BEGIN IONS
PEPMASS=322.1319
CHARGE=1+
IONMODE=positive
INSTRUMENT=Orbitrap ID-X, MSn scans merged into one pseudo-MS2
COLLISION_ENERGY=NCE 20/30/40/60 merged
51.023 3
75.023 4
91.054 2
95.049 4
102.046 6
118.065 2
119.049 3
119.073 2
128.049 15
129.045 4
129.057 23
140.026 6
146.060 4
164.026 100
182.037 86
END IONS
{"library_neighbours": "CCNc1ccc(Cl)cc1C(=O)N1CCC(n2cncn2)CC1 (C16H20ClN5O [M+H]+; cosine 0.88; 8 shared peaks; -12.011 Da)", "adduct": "[M+H]+", "neutral_mass": "321.1244", "formula": "C16H20ClN3O2", "smiles": "CCNc1ccc(Cl)cc1C(=O)N1CCN(C2CC2)C(=O)C1"}
